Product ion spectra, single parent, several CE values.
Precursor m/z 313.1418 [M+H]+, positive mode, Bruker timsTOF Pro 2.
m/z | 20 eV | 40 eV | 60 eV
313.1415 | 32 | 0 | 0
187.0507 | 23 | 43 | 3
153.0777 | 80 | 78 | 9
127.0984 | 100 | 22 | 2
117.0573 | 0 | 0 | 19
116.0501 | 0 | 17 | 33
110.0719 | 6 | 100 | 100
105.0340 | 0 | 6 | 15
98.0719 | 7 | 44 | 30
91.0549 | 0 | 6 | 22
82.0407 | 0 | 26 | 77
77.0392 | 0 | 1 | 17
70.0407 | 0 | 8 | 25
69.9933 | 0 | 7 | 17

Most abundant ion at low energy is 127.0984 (C5H11N4+); at high energy it is 110.0719 (C5H8N3+).
Question: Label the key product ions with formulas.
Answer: 187.0507 C10H7N2O2+, 153.0777 C6H9N4O+, 127.0984 C5H11N4+, 117.0573 C8H7N+, 116.0501 C8H6N+, 110.0719 C5H8N3+, 98.0719 C4H8N3+, 82.0407 C3H4N3+
Question: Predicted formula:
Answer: C15H16N6O2
Question: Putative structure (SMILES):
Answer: CCn1cnnc1CNC(=O)Nc1cc(-c2ccccc2)on1
